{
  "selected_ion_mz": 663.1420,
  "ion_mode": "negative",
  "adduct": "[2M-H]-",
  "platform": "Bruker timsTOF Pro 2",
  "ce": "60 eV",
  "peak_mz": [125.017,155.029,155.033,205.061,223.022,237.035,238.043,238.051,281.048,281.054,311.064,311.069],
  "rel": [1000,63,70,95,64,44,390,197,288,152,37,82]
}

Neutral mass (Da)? 332.0743
Identify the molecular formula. C15H13FN4O2S
Fragment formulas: 125.017 C5H5N2S-
Structure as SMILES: N#Cc1ccc(F)c(CNC(=O)Nc2nc3c(s2)COCC3)c1
Record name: 1-[(5-cyano-2-fluorophenyl)methyl]-3-{4H,6H,7H-pyrano[4,3-d][1,3]thiazol-2-yl}urea
